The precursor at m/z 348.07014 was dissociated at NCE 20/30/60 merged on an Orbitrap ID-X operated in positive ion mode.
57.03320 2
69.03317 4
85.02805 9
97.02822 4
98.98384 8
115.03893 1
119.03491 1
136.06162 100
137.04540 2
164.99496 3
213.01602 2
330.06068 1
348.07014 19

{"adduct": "[M+H]+", "candidate_formulas": "C10H14N5O7P (-0.6 ppm), C17H12ClF2N3O (-2.4 ppm), C18H10FN5S (-3.5 ppm), C10H11F2N7O3S (+4.8 ppm); 51 CHNOPSFCl formulas within 5 ppm", "formula": "C10H14N5O7P", "groups": "alcohol; phosphate; imidazole; pyrimidine", "smiles": "Nc1ncnc2c1ncn2C1OC(CO)C(OP(=O)(O)O)C1O", "name": "3'-Adenylic acid", "main_genus": "Homo"}
